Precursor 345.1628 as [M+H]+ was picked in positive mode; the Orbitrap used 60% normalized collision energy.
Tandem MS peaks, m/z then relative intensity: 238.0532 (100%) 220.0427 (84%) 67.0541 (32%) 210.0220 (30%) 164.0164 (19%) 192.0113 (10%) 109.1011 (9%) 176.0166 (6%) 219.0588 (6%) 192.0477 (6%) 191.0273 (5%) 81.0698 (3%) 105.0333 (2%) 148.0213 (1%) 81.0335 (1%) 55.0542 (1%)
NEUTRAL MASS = 344.1558
PRECURSOR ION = C19H25N2O2S+
FRAGMENTS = 220.0427 C11H10NO2S+; 219.0588 C11H11N2OS+; 192.0477 C10H10NOS+; 192.0113 C9H6NO2S+; 176.0166 C9H6NOS+; 164.0164 C8H6NOS+; 109.1011 C8H13+; 67.0541 C5H7+
FORMULA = C19H24N2O2S
RDBE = 9
GROUPS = amide, pyridine, thiophene
SMILES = CCn1ccc2sc(C)c(C(=O)NCCC3=CCCCC3)c2c1=O
NAME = N-[2-(CYCLOHEX-1-EN-1-YL)ETHYL]-5-ETHYL-2-METHYL-4-OXO-4H,5H-THIENO[3,2-C]PYRIDINE-3-CARBOXAMIDE
